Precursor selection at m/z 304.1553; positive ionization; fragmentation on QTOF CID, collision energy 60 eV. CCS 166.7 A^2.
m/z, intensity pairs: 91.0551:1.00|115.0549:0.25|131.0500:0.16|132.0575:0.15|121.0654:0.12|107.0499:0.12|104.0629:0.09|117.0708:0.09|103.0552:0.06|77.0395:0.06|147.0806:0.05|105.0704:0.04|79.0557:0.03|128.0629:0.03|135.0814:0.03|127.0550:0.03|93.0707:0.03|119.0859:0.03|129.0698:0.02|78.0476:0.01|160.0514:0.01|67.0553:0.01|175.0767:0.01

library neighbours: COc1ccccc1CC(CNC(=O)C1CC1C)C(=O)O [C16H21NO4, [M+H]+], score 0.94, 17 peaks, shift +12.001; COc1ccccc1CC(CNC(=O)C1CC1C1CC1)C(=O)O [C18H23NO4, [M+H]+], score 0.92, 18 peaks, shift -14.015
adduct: [M+H]+
candidate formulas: C9H23ClFN5O3 (+2.2 ppm), C17H21NO4 (+3.2 ppm), C15H26FNS2 (-3.5 ppm), C15H23F2NOS (+3.9 ppm), C11H22N5O3P (+6.6 ppm); 23 CHNOPSFCl formulas within 10 ppm
formula: C17H21NO4
diagnostic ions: 91.0551 = benzyl/tropylium, 77.0395 = phenyl
smiles: c1cccc(CC(CNC(=O)C2CC=CC2)C(=O)O)c1OC
